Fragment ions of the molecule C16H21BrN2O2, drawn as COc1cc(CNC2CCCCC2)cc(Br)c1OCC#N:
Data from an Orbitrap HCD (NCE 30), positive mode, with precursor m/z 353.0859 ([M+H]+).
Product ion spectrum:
107.049 2 C7H7O+
184.960 8 C7H6BrO+
213.962 9 C8H7BrO2+
253.981 100 C10H9BrNO2+
